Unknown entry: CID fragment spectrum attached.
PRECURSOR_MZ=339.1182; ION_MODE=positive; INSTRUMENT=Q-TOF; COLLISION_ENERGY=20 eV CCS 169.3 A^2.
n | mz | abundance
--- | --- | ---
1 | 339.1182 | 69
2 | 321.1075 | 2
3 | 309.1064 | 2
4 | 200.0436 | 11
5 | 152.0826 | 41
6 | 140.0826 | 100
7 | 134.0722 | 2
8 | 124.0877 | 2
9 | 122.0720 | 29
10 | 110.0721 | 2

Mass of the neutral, [M+H]+ basis: 339.1182 - 1.0073 = 338.1109 Da
Taking C14H13F3N6O from the 80 candidates at 10 ppm (+1.9 ppm error, RDBE 10).
Annotated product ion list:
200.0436 C8H5F3N3+, loss of C6H9N3O
152.0826 C7H10N3O+, loss of C7H4F3N3
140.0826 C6H10N3O+, loss of C8H4F3N3
Putative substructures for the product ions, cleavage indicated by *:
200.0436 *CNc1nc(C(F)(F)F)ccc1C#N
152.0826 *CC1CCOC1c1ncn[nH]1
140.0826 *C1CCOC1c1ncn[nH]1
What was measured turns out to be C1(c2ncn[nH]2)OCCC1CNc1nc(C(F)(F)F)ccc1C#N, i.e. C14H13F3N6O.
